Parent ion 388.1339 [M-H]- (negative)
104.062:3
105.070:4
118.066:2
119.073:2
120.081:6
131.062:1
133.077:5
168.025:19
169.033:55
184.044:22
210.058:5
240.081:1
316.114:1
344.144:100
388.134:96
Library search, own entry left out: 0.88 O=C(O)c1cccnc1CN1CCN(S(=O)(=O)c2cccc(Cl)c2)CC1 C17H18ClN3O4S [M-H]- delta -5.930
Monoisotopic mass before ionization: 389.1409
Formulas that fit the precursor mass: C19H23N3O4S (+0.6 ppm), C17H28NO5PS (-3.6 ppm), C15H19N9O2S (+7.5 ppm), C14H29ClFN3O2S2 (+9.8 ppm); 111 CHNOPSFCl formulas within 10 ppm
What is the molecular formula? C19H23N3O4S
Identify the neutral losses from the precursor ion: CO2 (carbon dioxide) to 344.144
What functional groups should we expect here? carboxylic acid; tertiary amine; sulfonamide; benzene ring; pyridine; piperazine
Structure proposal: Cc1ccc(S(=O)(=O)N2CCN(Cc3ncccc3C(=O)O)CC2)cc1C
MS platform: Bruker timsTOF Pro 2
Energy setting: stepped 20/40/60 eV
CCS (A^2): 206.2
